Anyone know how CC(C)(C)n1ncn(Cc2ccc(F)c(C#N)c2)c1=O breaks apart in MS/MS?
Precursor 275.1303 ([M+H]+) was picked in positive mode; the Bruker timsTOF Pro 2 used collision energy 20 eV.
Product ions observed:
98.035 118
134.040 683
199.062 104
219.068 999
Ion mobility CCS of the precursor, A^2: 230.7
